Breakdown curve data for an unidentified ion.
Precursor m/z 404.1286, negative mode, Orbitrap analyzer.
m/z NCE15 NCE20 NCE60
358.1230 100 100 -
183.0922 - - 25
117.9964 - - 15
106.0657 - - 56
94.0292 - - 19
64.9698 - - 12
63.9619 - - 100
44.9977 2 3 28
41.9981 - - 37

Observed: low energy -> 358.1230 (C18H20N3O3S-) base peak; high energy -> 63.9619 (O2S-) base peak.
Question: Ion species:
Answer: [M+HCOO]-
Question: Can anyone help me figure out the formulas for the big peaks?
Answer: 358.1230 C18H20N3O3S-, 183.0922 C12H11N2-, 117.9964 C3H4NO2S-, 106.0657 C7H8N-, 64.9698 HO2S-, 63.9619 O2S-, 41.9981 CNO-
Question: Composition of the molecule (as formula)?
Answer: C18H21N3O3S
Question: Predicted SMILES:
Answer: CN(c1ccccc1)c1ccc(C(=O)NC2CCS(=O)(=O)CC2)cn1
